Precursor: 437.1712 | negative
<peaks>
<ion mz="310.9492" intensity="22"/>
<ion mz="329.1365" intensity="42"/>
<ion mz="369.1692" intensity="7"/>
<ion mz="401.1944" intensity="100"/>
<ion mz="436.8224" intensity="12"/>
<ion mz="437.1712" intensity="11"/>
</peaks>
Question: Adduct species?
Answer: [M+Cl]-
Question: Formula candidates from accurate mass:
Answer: C19H26N6O4 (+0.6 ppm), C22H25F3N4 (-3.3 ppm), C14H35ClN6OS2 (+3.9 ppm); 47 CHNOPSFCl formulas within 5 ppm
Question: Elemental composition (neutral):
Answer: C19H26N6O4
Question: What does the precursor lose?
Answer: ClH (hydrogen chloride) to 401.1944
Question: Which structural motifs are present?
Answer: amide; methoxy; imidazole; pyrimidine
Question: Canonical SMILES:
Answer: COCCCn1c(C(=O)NCCCn2ccnc2)cc2c(=O)n(C)c(=O)n(C)c21
Question: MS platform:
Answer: Orbitrap ID-X
Question: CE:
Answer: NCE 20
